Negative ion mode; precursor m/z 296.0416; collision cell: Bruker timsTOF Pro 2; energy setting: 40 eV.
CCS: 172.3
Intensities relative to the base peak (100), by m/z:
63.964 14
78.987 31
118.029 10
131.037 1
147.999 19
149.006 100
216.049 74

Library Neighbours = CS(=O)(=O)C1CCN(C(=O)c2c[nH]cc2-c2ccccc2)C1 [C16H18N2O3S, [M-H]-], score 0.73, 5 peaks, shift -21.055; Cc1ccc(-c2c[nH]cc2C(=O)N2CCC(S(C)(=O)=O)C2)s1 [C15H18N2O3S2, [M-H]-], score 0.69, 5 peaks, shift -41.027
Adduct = [M-H]-
Candidate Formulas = C12H11NO8 (+1.4 ppm), C13H15NO3S2 (-1.5 ppm), C7H13Cl2N7O2 (-6.4 ppm), C10H17Cl2N3OS (+6.5 ppm); 50 CHNOPSFCl formulas within 10 ppm
Formula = C13H15NO3S2
Fragments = 216.049 C12H10NOS-, 78.987 CH3O2S-, 63.964 O2S-
Rdbe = 7
Smiles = c1(-c2ccc(O)cc2)csc(C(C)(C)S(C)(=O)=O)n1
Name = 4-[2-(2-methanesulfonylpropan-2-yl)-1,3-thiazol-4-yl]phenol
